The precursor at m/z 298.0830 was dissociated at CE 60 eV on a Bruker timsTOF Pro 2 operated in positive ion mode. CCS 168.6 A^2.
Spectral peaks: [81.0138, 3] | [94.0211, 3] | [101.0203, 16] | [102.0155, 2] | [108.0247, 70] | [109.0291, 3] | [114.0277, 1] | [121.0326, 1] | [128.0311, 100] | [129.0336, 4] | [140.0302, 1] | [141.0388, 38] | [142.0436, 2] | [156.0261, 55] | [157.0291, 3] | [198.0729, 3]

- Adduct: [M+H]+
- Formula, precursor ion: C13H14F2N3OS+
- Provide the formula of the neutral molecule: C13H13F2N3OS
- Give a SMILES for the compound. s1ccnc1NC(=O)c1cc(F)c(NCCC)c(F)c1
- Which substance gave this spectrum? 3,5-difluoro-4-(propylamino)-N-(1,3-thiazol-2-yl)benzamide
